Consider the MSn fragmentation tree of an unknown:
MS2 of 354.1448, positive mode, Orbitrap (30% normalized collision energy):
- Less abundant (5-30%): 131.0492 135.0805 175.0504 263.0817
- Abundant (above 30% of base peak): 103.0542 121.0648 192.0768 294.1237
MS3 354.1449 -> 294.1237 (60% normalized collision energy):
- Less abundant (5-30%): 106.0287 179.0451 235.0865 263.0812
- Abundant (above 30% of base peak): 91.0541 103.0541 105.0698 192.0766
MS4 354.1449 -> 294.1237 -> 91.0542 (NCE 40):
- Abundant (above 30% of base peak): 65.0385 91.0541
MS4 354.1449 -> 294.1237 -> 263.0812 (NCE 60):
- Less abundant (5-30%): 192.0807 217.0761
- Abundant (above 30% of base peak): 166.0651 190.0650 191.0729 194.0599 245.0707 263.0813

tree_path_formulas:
C19H20N3O4+ -(C2H4O2)-> C17H16N3O2+ -(C10H9N3O2)-> C7H7+
C19H20N3O4+ -(C2H4O2)-> C17H16N3O2+ -(CH5N)-> C16H11N2O2+
Adduct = [M+H]+
Formula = C19H19N3O4
Smiles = COC(=O)C(Cc1ccccc1)NC(=O)c1cc(C)nc2onc(C)c12
